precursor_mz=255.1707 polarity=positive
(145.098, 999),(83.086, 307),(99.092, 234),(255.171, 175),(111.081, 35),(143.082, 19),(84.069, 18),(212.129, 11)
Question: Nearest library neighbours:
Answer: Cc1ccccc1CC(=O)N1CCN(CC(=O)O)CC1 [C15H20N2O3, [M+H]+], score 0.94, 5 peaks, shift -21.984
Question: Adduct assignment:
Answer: [M+H]+
Question: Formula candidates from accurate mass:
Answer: C13H22N2O3 (+1.5 ppm), C11H24F2N2S (+2.4 ppm), C10H23FN2O4 (-3.0 ppm), C7H23N6O2P (+5.6 ppm), C11H19FN6 (-8.3 ppm); 8 CHNOPSFCl formulas within 10 ppm
Question: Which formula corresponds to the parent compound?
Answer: C13H22N2O3
Question: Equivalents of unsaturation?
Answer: 4
Question: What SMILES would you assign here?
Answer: N1(C(=O)C2CCCCC2)CCN(CC(=O)O)CC1
Question: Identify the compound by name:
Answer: 2-(4-cyclohexanecarbonylpiperazin-1-yl)acetic acid
Question: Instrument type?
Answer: Bruker timsTOF Pro 2
Question: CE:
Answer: 20/40/60 eV combined
Question: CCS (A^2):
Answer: 166.1
